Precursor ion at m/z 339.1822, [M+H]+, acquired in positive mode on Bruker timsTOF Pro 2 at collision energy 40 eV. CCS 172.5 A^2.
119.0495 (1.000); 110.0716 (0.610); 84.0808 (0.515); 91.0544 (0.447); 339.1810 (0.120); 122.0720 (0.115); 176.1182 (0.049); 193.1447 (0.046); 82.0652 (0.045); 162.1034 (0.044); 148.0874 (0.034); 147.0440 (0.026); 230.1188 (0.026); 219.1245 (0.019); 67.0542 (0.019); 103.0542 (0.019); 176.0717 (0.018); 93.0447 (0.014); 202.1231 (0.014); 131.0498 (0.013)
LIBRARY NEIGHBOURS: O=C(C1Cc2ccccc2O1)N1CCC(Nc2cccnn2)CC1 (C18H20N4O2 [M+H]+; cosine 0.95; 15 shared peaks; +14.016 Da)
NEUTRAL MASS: 338.1743
CANDIDATE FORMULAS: C19H22N4O2 (+1.9 ppm), C11H26N6O4S (+3.8 ppm), C13H24F2N4O4 (-4.8 ppm); 39 CHNOPSFCl formulas within 10 ppm
FORMULA: C19H22N4O2
DIAGNOSTIC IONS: 91.0544 = benzyl/tropylium, 84.0808 = tetrahydropyridinium (piperidine type)
RDBE: 11
SMILES: Cc1ccc(NC2CCN(C(=O)C3Cc4ccccc4O3)CC2)nn1
